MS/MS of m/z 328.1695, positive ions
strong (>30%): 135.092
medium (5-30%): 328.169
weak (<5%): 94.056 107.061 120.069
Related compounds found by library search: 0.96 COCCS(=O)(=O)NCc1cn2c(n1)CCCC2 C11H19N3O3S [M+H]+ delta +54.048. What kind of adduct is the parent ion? [M+H]+. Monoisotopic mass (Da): 327.1617. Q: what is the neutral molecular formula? C15H25N3O3S. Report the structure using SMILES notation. C1CCn2cc(CN(C)S(=O)(=O)CCC3CCCO3)nc2C1. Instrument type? Bruker timsTOF Pro 2. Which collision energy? 20/40/60 eV combined. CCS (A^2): 180.2.
